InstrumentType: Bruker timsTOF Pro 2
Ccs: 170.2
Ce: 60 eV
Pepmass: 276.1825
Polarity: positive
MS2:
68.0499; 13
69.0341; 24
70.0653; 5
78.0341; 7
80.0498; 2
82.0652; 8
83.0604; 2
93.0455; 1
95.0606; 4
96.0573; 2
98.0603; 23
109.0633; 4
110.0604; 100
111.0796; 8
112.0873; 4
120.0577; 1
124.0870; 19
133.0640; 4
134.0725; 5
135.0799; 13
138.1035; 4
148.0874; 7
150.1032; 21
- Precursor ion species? [M+H]+
- Neutral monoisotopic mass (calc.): 275.1746
- Key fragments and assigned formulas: 150.1032 C8H12N3+, 148.0874 C8H10N3+, 124.0870 C6H10N3+, 110.0604 C6H8NO+, 98.0603 C5H8NO+, 82.0652 C5H8N+, 78.0341 C5H4N+, 68.0499 C4H6N+
- Going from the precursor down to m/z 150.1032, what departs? C6H10N2O
- Formula: C14H21N5O
- What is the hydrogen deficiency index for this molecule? 7
- Notes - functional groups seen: secondary amine
- Compound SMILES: CCc1nc2n(n1)CC(NCc1nc(C)c(C)o1)CC2
